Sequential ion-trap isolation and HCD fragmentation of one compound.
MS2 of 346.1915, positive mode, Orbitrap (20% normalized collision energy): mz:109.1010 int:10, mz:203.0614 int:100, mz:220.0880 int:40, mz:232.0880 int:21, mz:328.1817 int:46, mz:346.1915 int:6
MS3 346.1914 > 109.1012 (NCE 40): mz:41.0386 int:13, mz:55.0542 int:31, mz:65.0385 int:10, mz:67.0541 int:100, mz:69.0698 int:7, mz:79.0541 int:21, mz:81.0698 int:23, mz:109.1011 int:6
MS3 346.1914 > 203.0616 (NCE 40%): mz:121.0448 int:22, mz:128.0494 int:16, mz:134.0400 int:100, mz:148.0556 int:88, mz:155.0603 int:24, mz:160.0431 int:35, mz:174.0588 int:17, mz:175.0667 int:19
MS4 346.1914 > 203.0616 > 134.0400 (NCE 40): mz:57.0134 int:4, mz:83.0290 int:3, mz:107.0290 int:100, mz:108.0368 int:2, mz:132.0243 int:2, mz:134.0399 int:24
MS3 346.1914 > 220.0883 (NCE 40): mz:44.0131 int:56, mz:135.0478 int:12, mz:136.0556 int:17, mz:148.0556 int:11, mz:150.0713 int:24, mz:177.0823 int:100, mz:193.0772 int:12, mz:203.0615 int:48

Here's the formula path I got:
C19H25FN3O2+ -(C11H12FN3O2)-> C8H13+
C19H25FN3O2+ -(C8H17NO)-> C11H8FN2O+ -(C3H3NO)-> C8H5FN+
C19H25FN3O2+ -(C8H14O)-> C11H11FN3O+
ADDUCT	[M+H]+
FORMULA	C19H24FN3O2
SMILES	Cn1cc(-c2ccc(F)c(C(=O)NCC3(C)CCCCC3O)c2)cn1
NAME	2-fluoro-N-[(2-hydroxy-1-methylcyclohexyl)methyl]-5-(1-methyl-1H-pyrazol-4-yl)benzamide
